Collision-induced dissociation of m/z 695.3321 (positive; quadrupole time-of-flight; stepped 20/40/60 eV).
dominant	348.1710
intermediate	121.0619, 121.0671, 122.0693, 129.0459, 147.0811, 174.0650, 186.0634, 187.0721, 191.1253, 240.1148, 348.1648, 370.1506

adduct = [2M+H]+
formula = C21H21N3O2
fragments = 348.1710 C21H22N3O2+, 240.1148 C14H14N3O+, 174.0650 C9H8N3O+
smiles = COc1ccccc1CC1CCCN1C(=O)c1cnc2ccccc2n1
